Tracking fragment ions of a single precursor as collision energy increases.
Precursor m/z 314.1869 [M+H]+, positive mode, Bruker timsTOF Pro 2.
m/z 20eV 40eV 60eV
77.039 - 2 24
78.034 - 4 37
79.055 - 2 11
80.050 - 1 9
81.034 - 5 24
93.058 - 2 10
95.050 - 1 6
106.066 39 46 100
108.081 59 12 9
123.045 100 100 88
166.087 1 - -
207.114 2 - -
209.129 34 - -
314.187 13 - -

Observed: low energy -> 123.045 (C7H7O2+) base peak; high energy -> 106.066 (C7H8N+) base peak.
Anyone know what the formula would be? C18H23N3O2. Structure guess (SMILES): N1(C(=O)c2cc(C)oc2C)CCN(C(C)c2cccnc2)CC1.
